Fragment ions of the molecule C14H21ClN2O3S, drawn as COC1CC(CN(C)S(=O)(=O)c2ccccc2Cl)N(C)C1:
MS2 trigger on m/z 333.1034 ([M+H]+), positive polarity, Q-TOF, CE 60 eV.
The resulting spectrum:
>30%: m/z 82.0658, 96.0813
5-30%: m/z 80.0501, 81.0579, 84.0816, 94.0658, 97.0770, 111.0000, 114.0917, 128.1075
<5%: m/z 67.0422, 68.0499, 79.0550, 85.0654, 98.0610, 100.0764
